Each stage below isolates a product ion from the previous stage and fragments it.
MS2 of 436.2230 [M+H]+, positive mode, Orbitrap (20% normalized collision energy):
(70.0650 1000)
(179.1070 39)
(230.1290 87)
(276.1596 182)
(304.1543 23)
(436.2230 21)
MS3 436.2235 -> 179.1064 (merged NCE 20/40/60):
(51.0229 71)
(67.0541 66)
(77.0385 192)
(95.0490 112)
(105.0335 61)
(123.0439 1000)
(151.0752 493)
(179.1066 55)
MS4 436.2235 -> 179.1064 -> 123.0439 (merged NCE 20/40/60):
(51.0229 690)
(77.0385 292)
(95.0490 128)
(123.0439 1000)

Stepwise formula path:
C25H30N3O4+ -(C14H15N3O2)-> C11H15O2+ -(C4H8)-> C7H7O2+
Elemental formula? C25H29N3O4. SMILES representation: c1(C)ccccc1-c1noc(C2CCCN2C(=O)Cc2ccc(OCC)c(OCC)c2)n1. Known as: 2-(3,4-DIETHOXYPHENYL)-1-{2-[3-(2-METHYLPHENYL)-1,2,4-OXADIAZOL-5-YL]PYRROLIDIN-1-YL}ETHAN-1-ONE.
